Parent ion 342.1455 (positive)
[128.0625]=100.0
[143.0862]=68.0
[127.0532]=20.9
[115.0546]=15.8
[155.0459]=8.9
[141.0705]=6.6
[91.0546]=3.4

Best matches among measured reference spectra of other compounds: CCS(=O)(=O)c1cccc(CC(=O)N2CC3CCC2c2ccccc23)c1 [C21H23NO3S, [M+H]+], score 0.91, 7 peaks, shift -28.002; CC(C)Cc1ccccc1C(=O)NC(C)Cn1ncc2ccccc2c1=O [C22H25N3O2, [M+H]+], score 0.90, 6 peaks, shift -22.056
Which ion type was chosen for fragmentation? [M+H]+
What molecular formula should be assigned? C18H19N3O4
Q: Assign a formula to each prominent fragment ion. 155.0459 C6H7N2O3+, 143.0862 C11H11+, 141.0705 C11H9+, 128.0625 C10H8+, 127.0532 C10H7+, 115.0546 C9H7+
2D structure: CCN1C(=O)C(=O)N(CC(=O)N2CC=C(c3ccccc3)CC2)C1=O
Instrument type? Bruker timsTOF Pro 2
Energy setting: 40 eV
Collision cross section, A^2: 184.6
